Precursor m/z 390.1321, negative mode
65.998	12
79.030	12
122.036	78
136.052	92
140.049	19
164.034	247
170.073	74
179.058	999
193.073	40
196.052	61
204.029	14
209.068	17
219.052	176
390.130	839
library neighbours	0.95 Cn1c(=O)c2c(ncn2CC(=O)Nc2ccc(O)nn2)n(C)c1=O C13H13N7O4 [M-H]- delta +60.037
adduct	[M-H]-
formula	C19H17N7O3
fragments	219.052 C9H7N4O3-; 196.052 C11H6N3O-; 193.073 C8H9N4O2-; 179.058 C7H7N4O2-; 170.073 C10H8N3-; 164.034 C6H4N4O2-; 136.052 C6H6N3O-; 122.036 C5H4N3O-
smiles	Cn1c(=O)c2c(ncn2CC(=O)Nc2ccc(-c3ccccc3)nn2)n(C)c1=O
instrument	Orbitrap ID-X
collision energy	NCE 20/30/60 merged
